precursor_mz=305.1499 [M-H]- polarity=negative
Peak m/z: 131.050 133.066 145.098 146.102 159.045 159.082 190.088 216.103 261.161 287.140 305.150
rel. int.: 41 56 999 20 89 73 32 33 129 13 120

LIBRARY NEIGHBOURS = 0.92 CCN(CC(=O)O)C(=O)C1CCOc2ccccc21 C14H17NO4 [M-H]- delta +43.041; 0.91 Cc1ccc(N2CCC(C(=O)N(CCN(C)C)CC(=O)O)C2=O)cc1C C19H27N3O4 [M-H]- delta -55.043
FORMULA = C16H22N2O4
PRECURSOR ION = C16H21N2O4-
SMILES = CN(C)CCN(CC(=O)O)C(=O)C1CCOc2ccccc21
INSTRUMENT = Bruker timsTOF Pro 2
COLLISION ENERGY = 20/40/60 eV combined
CCS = 188.2
